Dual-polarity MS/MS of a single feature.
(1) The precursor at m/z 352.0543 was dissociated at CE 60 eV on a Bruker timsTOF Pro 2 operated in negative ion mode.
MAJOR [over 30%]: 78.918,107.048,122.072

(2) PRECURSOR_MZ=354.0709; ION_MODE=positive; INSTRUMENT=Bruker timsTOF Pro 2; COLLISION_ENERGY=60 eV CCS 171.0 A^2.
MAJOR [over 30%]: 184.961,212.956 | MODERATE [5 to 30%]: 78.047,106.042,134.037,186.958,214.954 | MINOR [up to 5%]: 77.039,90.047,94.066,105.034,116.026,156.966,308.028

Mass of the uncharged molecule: 353.0616 from 352.0543 as [M-H]-, 353.0636 from 354.0709 as [M+H]+.
FORMULA: C16H20BrNO3
FRAGMENTS: from the [M-H]- precursor, 122.072 C8H10O-, 107.048 C7H7O-, 78.918 Br-
SMILES: CC1C(O)CC2CCC1N2Cc1ccc(C(=O)O)cc1Br
